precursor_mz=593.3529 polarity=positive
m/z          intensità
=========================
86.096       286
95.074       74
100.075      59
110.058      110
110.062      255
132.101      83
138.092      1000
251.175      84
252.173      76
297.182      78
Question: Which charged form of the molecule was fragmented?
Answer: [2M+H]+
Question: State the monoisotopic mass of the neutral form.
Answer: 296.1736
Question: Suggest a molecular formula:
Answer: C15H24N2O4
Question: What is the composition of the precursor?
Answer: C30H49N4O8+
Question: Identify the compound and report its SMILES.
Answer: c1(C)noc(C)c1CC(C)C(=O)NC(C(=O)O)C(C)CC
Question: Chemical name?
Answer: (2S,3S)-2-{2-[(3,5-dimethyl-1,2-oxazol-4-yl)methyl]propanamido}-3-methylpentanoic acid
Question: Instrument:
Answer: Bruker timsTOF Pro 2
Question: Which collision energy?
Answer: 60 eV
Question: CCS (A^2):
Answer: 236.6
